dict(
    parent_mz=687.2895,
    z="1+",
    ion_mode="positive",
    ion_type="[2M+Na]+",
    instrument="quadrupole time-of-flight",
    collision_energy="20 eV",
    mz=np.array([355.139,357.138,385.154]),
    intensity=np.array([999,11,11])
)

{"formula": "C16H20N4O4"}
